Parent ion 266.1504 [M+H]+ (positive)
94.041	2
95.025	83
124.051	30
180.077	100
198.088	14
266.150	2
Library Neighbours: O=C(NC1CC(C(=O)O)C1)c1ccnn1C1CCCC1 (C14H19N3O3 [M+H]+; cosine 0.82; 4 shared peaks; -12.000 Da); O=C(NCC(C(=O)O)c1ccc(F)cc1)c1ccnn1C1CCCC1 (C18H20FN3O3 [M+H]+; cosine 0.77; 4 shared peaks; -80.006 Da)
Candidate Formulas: C13H19N3O3 (+1.8 ppm), C12H24ClNO3 (-5.1 ppm), C7H20N7O2P (+5.7 ppm), C13H19F4N (-8.4 ppm); 10 CHNOPSFCl formulas within 10 ppm
Formula: C13H19N3O3
Fragments: 180.077 C8H10N3O2+, 124.051 C5H6N3O+, 95.025 C4H3N2O+
Smiles: CC(CNC(=O)c1ccnn1C1CCCC1)C(=O)O
Instrument: Bruker timsTOF Pro 2
Collision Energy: 20/40/60 eV combined
Ccs: 164.0
